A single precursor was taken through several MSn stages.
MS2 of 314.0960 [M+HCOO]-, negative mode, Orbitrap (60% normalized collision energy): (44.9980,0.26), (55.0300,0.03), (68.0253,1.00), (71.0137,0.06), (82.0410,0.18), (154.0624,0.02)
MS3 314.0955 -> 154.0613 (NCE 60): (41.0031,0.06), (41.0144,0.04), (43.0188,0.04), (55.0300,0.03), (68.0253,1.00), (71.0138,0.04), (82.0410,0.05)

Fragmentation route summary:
C13H14F2N3O4- -(C7H6F2O2)-> C6H8N3O2-
Formula	C12H13F2N3O2
Smiles	CC(O)C(O)(Cn1cncn1)c1ccc(F)cc1F
